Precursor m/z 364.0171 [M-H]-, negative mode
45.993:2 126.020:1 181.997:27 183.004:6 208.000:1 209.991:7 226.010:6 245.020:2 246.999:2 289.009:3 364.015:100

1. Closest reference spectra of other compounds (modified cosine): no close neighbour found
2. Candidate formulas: C12H7N5O9 (0.0 ppm), C11H5F2N9O2S (-3.1 ppm), C11H11ClF2N5O3P (-3.4 ppm), C18H8ClF4NO (+3.6 ppm); 73 CHNOPSFCl formulas within 5 ppm
3. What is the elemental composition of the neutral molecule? C12H7N5O9
4. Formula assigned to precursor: C12H6N5O9-
5. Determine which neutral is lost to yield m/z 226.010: C5H2N2O3
6. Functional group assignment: amide, phenol, nitro, benzene ring, furan
7. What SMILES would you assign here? c1cc(C=NNC(=O)c2cc([N+](=O)[O-])cc([N+](=O)[O-])c2O)oc1[N+](=O)[O-]
8. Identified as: Nifursol
9. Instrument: Orbitrap ID-X
10. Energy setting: 20% (normalized)
